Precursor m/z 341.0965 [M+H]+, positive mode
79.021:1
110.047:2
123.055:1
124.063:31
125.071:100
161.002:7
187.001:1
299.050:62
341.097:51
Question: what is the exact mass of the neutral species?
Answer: 340.0893
Question: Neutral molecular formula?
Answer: C15H17FN2O4S
Question: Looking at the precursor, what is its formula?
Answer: C15H18FN2O4S+
Question: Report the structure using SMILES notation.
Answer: COc1ncccc1NS(=O)(=O)c1cc(F)ccc1OC(C)C
Question: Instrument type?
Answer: Orbitrap ID-X
Question: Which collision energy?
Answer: NCE 20
